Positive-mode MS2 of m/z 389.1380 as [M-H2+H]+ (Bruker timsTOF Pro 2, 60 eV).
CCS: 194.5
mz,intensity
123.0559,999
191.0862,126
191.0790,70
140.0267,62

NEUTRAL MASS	390.1459
CANDIDATE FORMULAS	C19H23ClN4O3 (+1.3 ppm), C12H19F5N6O3 (+6.4 ppm), C17H24F2N2O4S (+10.0 ppm); 134 CHNOPSFCl formulas within 10 ppm
FORMULA	C19H23ClN4O3
FRAGMENTS	140.0267 C7H7ClN+, 123.0559 C6H7N2O+
SMILES	Cc1c(C2OCCC2C(=O)N(C)CC(=O)Nc2cccc(Cl)c2)cnn1C
NAME	N-(3-chlorophenyl)-2-{1-[(2S,3S)-2-(1,5-dimethyl-1H-pyrazol-4-yl)oxolan-3-yl]-N-methylformamido}acetamide
